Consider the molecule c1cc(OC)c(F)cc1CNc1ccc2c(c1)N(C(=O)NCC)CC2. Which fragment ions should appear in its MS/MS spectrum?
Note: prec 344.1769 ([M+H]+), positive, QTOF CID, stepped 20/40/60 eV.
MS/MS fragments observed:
abundant (30-100%): m/z 139.0561 [C8H8FO+]
less abundant (5-30%): m/z 77.0387 [C6H5+] 133.0766 [C8H9N2+]
low abundance (0-5%): m/z 105.0339 [C7H5O+] 344.1772 [C19H23FN3O2+] 96.0372 [C6H5F+]
